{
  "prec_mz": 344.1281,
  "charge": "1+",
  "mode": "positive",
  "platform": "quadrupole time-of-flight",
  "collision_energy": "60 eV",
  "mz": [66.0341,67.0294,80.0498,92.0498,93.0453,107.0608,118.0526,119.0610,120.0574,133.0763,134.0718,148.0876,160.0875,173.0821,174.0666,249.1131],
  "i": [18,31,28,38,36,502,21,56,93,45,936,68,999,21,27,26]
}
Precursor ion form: [M+H]+
Formulas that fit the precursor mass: C17H18ClN5O (+2.4 ppm), C17H20F3NOS (-2.8 ppm), C16H18N5O2P (+2.9 ppm), C16H22ClNO5 (+6.3 ppm), C13H24F2NO3PS (+7.5 ppm); 67 CHNOPSFCl formulas within 10 ppm
Molecular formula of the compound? C17H18ClN5O
Exercise: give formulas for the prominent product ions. 160.0875 C9H10N3+, 148.0876 C8H10N3+, 134.0718 C7H8N3+
Structure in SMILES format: CNC(=O)c1cc(Cl)ccc1NCc1cn2c(C)cc(C)nc2n1
Compound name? 5-chloro-2-[({5,7-dimethylimidazo[1,2-a]pyrimidin-2-yl}methyl)amino]-N-methylbenzamide
